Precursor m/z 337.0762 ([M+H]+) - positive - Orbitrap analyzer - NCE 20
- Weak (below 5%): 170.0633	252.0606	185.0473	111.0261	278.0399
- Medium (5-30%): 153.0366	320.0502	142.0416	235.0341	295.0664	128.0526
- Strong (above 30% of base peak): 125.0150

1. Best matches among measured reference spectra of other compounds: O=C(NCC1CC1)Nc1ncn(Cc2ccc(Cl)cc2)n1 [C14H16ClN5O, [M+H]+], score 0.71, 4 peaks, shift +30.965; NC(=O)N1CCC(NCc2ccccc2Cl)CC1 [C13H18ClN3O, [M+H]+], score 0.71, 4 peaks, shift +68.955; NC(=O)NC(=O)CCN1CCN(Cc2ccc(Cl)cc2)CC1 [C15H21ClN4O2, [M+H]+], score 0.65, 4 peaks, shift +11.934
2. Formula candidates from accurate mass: C12H7F3N8O (-1.7 ppm), C14H10F6N2O (-2.4 ppm), C22H9FN2O (-2.9 ppm), C16H17ClN2O2S (-3.0 ppm), C9H17FO12 (-4.4 ppm); 53 CHNOPSFCl formulas within 5 ppm
3. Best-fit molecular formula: C16H17ClN2O2S
4. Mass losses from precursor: H3N (ammonia) to 320.0502
5. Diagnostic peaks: 125.0150 = chlorobenzyl
6. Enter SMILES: CC(=O)c1ccc(CCNC(=O)NCc2ccc(Cl)cc2)s1
